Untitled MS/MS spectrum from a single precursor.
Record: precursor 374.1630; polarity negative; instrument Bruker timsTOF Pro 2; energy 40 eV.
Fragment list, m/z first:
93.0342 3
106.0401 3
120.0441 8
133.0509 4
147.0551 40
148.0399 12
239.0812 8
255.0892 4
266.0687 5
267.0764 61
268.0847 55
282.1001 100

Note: [M-H]- assumed; M = 374.1630 + 1.0073 = 375.1703 Da.
Mass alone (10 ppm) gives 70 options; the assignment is C21H21N5O2, error +2.0 ppm, RDBE 14.
Product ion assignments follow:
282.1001 C14H12N5O2-, loss of toluene (C7H8)
268.0847 C13H10N5O2-, loss of C8H10
267.0764 C13H9N5O2-, loss of C8H11
266.0687 C13H8N5O2-, loss of C8H12
255.0892 C13H11N4O2-, loss of C8H9N
148.0399 C8H6NO2-, loss of C13H14N4
133.0509 C6H5N4-, loss of C15H15NO2
120.0441 C7H6NO-, loss of C14H14N4O
Substructures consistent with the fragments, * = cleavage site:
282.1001 *Oc1ccc(CNc2cc(C)nc3ncnn23)cc1OC
148.0399 *NCc1ccc(O*)c(OC)c1
133.0509 *c1cc(C)nc2ncnn12
Taken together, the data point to N-{[4-(benzyloxy)-3-methoxyphenyl]methyl}-5-methyl-[1,2,4]triazolo[1,5-a]pyrimidin-7-amine (C21H21N5O2; COc1cc(CNc2cc(C)nc3ncnn23)ccc1OCc1ccccc1).
